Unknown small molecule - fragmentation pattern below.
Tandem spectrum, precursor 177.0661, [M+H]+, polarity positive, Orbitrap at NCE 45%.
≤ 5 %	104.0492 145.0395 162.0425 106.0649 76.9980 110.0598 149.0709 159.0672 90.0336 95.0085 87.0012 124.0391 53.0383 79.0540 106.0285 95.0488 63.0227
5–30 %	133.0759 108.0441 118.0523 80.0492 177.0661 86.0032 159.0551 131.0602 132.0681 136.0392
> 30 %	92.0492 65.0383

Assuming [M+H]+, what neutral mass results? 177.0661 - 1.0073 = 176.0588 Da.
Single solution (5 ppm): C9H8N2O2, +1.4 ppm, RDBE 7.
Product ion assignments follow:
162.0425 C8H6N2O2+, loss of a methyl radical (CH3)
159.0551 C9H7N2O+, loss of water (H2O)
145.0395 C8H5N2O+, loss of CH4O
133.0759 C8H9N2+, loss of carbon dioxide (CO2)
132.0681 C8H8N2+, loss of CHO2
131.0602 C8H7N2+, loss of formic acid (or H2O + CO) (CH2O2)
118.0523 C7H6N2+, loss of C2H3O2
Fragment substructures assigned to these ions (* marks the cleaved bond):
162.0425 *c1[nH]nc2ccc(C(=O)O)cc12
159.0551 *C(=O)c1ccc2n[nH]c(C)c2c1
145.0395 *C(=O)c1ccc2n[nH]c(*)c2c1
133.0759 *c1ccc2n[nH]c(C)c2c1
Answer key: 3-Methyl-1H-indazole-5-carboxylic acid (C9H8N2O2); SMILES c12cc(C(=O)O)ccc1n[nH]c2C
